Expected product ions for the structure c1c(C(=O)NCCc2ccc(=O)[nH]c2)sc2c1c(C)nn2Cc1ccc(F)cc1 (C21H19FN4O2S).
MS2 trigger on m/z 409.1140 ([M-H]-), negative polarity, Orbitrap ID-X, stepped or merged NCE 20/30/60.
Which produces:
[41.9981, 43] <CNO->
[94.9829, 4]
[135.0017, 4] <C6H3N2S->
[136.0095, 86] <C6H4N2S->
[163.0513, 100] <C8H7N2O2->
[204.0281, 2]
[245.0550, 61] <C13H10FN2S->
[409.1143, 32] <C21H18FN4O2S->
